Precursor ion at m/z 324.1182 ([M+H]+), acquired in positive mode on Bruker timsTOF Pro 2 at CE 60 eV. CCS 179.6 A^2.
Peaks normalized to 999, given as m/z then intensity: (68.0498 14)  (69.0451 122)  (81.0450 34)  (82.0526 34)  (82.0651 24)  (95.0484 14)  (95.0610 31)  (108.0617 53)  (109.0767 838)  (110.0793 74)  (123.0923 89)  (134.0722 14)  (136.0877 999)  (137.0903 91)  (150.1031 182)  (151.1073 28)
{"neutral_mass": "323.1104", "precursor_ion": "C15H19FN3O2S+", "fragments": "150.1031 C8H12N3+; 81.0450 C4H5N2+", "formula": "C15H18FN3O2S", "rdbe": "8", "groups": "aniline nitrogen, sulfonamide, benzene ring, pyrimidine, aryl fluoride", "name": "N-(2-tert-butylpyrimidin-5-yl)-3-fluoro-5-methylbenzene-1-sulfonamide", "smiles": "Cc1cc(F)cc(S(=O)(=O)Nc2cnc(C(C)(C)C)nc2)c1"}
